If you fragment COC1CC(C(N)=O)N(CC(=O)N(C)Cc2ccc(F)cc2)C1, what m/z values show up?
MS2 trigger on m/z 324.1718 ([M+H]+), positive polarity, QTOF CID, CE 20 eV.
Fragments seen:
m/e,RelativeIntensity,assignment
100.077,2,C5H10NO+
109.046,4,C7H6F+
157.098,5,C7H13N2O2+
247.125,9,C14H16FN2O+
279.151,100,C15H20FN2O2+
324.173,8,C16H23FN3O3+
CCS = 176.7
